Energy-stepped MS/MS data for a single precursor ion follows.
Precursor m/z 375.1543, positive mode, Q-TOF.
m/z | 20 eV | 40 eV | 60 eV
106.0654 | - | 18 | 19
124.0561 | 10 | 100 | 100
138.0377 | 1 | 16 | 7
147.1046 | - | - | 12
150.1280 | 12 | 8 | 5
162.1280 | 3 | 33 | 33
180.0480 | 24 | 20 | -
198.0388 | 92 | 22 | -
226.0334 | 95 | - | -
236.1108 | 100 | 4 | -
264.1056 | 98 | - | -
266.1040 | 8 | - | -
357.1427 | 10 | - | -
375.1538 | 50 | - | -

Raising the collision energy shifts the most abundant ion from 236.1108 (C13H18NOS+) to 124.0561 (C7H7FN+).
{"adduct": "[M+H]+", "fragments": "357.1427 C20H22FN2OS+; 264.1056 C14H18NO2S+; 236.1108 C13H18NOS+; 226.0334 C10H9FNO2S+; 198.0388 C9H9FNOS+; 180.0480 C9H10NOS+; 162.1280 C11H16N+; 150.1280 C10H16N+", "formula": "C20H23FN2O2S", "name": "N-(4-tert-butylphenyl)-2-({[(4-fluorophenyl)carbamoyl]methyl}sulfanyl)acetamide", "smiles": "c1(C(C)(C)C)ccc(NC(=O)CSCC(=O)Nc2ccc(F)cc2)cc1"}
